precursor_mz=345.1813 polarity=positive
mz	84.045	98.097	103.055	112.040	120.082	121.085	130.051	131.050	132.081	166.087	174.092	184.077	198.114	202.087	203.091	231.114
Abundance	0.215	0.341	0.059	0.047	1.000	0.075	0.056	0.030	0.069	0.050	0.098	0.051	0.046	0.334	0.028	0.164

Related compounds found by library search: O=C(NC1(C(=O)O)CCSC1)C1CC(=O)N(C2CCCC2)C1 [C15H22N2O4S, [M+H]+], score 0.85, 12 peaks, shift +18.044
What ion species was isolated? [M+H]+
Formula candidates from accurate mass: C11H26ClFN6O3 (+0.4 ppm), C19H24N2O4 (+1.2 ppm), C18H29ClO4 (-4.1 ppm), C20H25FN2S (+5.2 ppm), C18H27F2O2P (+6.8 ppm); 51 CHNOPSFCl formulas within 10 ppm
Write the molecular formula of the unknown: C19H24N2O4
Assigned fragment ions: 231.114 C13H15N2O2+, 202.087 C12H12NO2+, 174.092 C11H12NO+, 132.081 C9H10N+, 120.082 C8H10N+, 103.055 C8H7+, 98.097 C6H12N+, 84.045 C4H6NO+
Any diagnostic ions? 120.082 = phenylalanine immonium
Best-matching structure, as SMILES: O=C(NC(Cc1ccccc1)C(=O)O)C1CC(=O)N(C2CCCC2)C1
Instrument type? Bruker timsTOF Pro 2
CE: 40 eV
Collision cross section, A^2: 181.8
